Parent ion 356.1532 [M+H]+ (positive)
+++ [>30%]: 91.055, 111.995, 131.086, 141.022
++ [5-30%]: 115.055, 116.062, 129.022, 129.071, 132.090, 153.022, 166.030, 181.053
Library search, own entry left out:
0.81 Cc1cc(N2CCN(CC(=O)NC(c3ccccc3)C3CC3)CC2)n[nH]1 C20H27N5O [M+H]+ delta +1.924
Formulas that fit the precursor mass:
C20H22ClN3O (+2.2 ppm), C14H23F2NO7 (+4.7 ppm), C13H21N7O3S (+9.2 ppm); 55 CHNOPSFCl formulas within 10 ppm
What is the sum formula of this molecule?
C20H22ClN3O
Formula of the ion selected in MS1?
C20H23ClN3O+
What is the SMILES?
O=C(Cc1ccc2c(c1)CCC2)NC1CCN(c2ncccc2Cl)C1
MS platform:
Bruker timsTOF Pro 2
Energy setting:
60 eV
CCS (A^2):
188.7
